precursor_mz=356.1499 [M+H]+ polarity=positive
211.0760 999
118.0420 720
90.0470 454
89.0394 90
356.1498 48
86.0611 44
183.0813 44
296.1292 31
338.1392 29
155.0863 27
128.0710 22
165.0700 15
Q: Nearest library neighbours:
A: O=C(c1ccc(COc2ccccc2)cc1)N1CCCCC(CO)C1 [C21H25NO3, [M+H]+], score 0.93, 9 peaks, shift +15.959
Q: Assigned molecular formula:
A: C20H21NO5
Q: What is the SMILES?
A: O=C(O)CC1COCCN1C(=O)c1ccc(COc2ccccc2)cc1
Q: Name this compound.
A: 2-{4-[4-(phenoxymethyl)benzoyl]morpholin-3-yl}acetic acid
Q: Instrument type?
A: Bruker timsTOF Pro 2
Q: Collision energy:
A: stepped 20/40/60 eV
Q: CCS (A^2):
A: 190.0
